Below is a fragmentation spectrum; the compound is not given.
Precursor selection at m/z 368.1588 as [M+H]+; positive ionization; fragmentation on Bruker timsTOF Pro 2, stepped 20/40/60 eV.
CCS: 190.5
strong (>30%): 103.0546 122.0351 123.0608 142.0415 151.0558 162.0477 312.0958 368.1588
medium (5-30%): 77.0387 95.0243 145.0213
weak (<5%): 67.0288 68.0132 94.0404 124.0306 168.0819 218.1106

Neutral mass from [M+H]+: 368.1588 - 1.0073 = 367.1515 Da.
Within 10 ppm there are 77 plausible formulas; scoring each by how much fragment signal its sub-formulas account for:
C14H22N7O3P -1.8 ppm, 100%
C18H20F3N3O2 +2.1 ppm, 100%
C16H17N9O2 +2.7 ppm, 100%
Fragment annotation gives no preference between C18H20F3N3O2 and C16H17N9O2; C18H20F3N3O2 is the formula (+2.1 ppm, RDBE 9).
Can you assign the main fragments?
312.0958 C14H13F3N3O2+, loss of butene (C4H8)
168.0819 C9H11FNO+, loss of C9H10F2N2O
162.0477 C5H6F2N3O+, loss of C13H15FO
151.0558 C9H8FO+, loss of C9H13F2N3O
145.0213 C5H3F2N2O+, loss of C13H18FNO
142.0415 C5H5FN3O+, loss of C13H16F2O
123.0608 C8H8F+, loss of C10H13F2N3O2
103.0546 C8H7+, loss of C10H14F3N3O2
77.0387 C6H5+, loss of C12H16F3N3O2; phenyl
The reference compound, CC(C)Cn1ncc(C(=O)NC2c3cccc(F)c3OC2C)c1C(F)F, has the formula C18H20F3N3O2.
